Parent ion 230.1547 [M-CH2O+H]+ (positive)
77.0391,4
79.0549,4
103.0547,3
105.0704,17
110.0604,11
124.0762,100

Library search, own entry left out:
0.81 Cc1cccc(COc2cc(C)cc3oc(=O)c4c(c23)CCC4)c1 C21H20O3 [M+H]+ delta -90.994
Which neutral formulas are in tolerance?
C13H22FNO3 (-1.5 ppm), C16H21NO2 (+2.9 ppm), C9H18FN7O (+8.9 ppm); 7 CHNOPSFCl formulas within 10 ppm
Which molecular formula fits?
C16H21NO2
Product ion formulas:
124.0762 C7H10NO+; 110.0604 C6H8NO+; 105.0704 C8H9+
Structurally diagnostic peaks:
77.0391 = phenyl
What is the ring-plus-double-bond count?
7
Structural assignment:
O=C(O)C1CCN(CC2CCCc3ccccc32)C1
Instrument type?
Bruker timsTOF Pro 2
Energy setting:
40 eV
Collision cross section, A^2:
155.6
